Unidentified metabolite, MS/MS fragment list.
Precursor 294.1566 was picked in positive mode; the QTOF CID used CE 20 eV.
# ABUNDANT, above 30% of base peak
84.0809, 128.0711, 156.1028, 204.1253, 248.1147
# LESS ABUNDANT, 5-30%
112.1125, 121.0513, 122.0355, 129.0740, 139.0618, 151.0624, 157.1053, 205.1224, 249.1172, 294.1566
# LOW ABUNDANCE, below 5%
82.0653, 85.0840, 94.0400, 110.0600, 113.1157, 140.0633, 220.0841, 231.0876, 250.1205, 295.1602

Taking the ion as [M+H]+, the neutral mass is 294.1566 - 1.0073 = 293.1493 Da.
Only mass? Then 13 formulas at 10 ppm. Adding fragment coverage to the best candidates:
C13H19N5O3 +1.8 ppm, 90%
C11H24N3O4P -3.8 ppm, 89%
C12H24ClN3O3 -4.4 ppm, 87%
Result: C13H19N5O3 (+1.8 ppm, RDBE 7). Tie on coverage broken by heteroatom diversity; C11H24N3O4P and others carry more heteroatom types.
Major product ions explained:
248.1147 C11H14N5O2+, loss of ethanol (C2H6O)
204.1253 C10H14N5+, loss of C3H6O3
156.1028 C8H14NO2+, loss of C5H6N4O
128.0711 C6H10NO2+, loss of C7H10N4O
84.0809 C5H10N+, loss of C8H10N4O3; tetrahydropyridinium (piperidine type)
Fragment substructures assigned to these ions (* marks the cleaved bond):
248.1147 *C(=O)N1CCC(NC(=O)c2nccnc2N)CC1
156.1028 *C1CCN(C(=O)OCC)CC1
84.0809 *C1CCN(*)CC1
Hit: ethyl 4-(3-aminopyrazine-2-amido)piperidine-1-carboxylate, C13H19N5O3, CCOC(=O)N1CCC(NC(=O)c2nccnc2N)CC1
